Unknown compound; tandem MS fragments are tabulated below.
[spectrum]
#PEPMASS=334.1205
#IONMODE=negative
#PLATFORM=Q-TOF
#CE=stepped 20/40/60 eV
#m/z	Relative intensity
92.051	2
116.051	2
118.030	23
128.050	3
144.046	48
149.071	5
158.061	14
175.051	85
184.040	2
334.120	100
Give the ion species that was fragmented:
[M-H]-
Monoisotopic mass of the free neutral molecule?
335.1270
Write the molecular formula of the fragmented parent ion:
C19H16N3O3-
What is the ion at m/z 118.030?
C7H4NO-
Write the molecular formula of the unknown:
C19H17N3O3
Which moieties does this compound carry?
amide; benzene ring; pyridine
Enter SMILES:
c1ccc2c(=O)n(CC(=O)Nc3cccc(C(=O)NC)c3)ccc2c1
